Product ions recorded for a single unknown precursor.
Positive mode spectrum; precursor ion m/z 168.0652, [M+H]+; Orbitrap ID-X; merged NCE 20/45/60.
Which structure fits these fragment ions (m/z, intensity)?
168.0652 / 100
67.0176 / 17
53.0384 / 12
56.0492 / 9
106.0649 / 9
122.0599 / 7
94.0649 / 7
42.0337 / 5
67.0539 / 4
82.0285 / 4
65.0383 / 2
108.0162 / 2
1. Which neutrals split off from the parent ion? CH2O2 (formic acid (or H2O + CO)) to 122.0599
2. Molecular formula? C8H9NO3
3. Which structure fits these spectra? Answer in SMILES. Cc1cc(=O)c(C(=O)O)cn1C
